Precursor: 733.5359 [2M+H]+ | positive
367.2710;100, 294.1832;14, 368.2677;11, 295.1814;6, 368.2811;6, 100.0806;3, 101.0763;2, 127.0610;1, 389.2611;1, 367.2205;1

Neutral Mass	366.2631
Formula	C19H34N4O3
Fragments	367.2710 C19H35N4O3+
Smiles	C1CC(N2CCN(C(=O)N(CC)CC)CC2)C(=O)N(C2CCOCC2)C1
Name	N,N-diethyl-4-[1-(oxan-4-yl)-2-oxopiperidin-3-yl]piperazine-1-carboxamide
Instrument	Bruker timsTOF Pro 2
Collision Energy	stepped 20/40/60 eV
